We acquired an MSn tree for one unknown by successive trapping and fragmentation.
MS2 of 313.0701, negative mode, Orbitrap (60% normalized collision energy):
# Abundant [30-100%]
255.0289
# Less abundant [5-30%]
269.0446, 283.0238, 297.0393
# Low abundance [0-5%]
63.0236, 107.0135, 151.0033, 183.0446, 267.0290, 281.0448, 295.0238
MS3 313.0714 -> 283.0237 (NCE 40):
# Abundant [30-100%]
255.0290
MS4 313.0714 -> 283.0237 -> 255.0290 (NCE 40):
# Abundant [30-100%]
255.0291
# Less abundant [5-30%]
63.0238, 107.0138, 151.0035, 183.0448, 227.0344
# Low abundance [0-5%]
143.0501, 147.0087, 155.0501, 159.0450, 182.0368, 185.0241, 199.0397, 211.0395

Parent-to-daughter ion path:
C17H13O6- -(C2H6)-> C15H7O6- -(CO)-> C14H7O5-
{"adduct": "[M-H]-", "formula": "C17H14O6", "class": "Flavonoids / O-methylated flavonoids", "np_class": "Shikimates and Phenylpropanoids; Flavonoids; Flavones", "smiles": "COc1ccc(-c2cc(=O)c3c(O)cc(O)cc3o2)cc1OC", "name": "4'-METHYLCHRYSOERIOL"}
